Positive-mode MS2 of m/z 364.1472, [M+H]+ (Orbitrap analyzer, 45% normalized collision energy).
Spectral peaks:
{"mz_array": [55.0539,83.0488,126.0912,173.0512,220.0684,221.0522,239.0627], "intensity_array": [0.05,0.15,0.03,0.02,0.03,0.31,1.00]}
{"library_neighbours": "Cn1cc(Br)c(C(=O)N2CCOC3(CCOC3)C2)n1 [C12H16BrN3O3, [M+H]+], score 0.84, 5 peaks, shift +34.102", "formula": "C18H19F2N3O3", "precursor_ion": "C18H20F2N3O3+", "rdbe": "10", "smiles": "Cc1cn(-c2c(F)cccc2F)nc1C(=O)N1CCOCC12CCOC2"}
